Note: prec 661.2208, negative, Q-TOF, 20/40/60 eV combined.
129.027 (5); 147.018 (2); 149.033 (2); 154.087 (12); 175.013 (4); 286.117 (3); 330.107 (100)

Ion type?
[2M-H]-
What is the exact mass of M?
331.1144
Chemical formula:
C14H16F3N3O3
Write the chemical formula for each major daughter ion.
330.107 C14H15F3N3O3-, 175.013 C6H2F3N2O-, 154.087 C8H12NO2-, 129.027 C5H3F2N2-
Structure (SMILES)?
O=C(O)C1CC12CCN(C(=O)Cn1ccc(C(F)(F)F)n1)CC2
